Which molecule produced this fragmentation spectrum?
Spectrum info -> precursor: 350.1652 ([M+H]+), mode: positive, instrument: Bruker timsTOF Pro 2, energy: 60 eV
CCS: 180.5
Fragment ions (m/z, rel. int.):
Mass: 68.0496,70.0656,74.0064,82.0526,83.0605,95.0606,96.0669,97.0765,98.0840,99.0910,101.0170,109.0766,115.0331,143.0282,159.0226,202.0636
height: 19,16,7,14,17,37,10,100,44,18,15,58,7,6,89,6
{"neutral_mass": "349.1572", "precursor_ion": "C16H24N5O2S+", "fragments": "159.0226 C5H7N2O2S+, 109.0766 C6H9N2+, 98.0840 C5H10N2+, 97.0765 C5H9N2+, 95.0606 C5H7N2+", "formula": "C16H23N5O2S", "rdbe": "8", "groups": "tertiary amine, sulfonamide, pyridine, piperazine, imidazole", "smiles": "Cc1nc(S(=O)(=O)N2CCN(CCc3ccncc3)CC2)cn1C"}
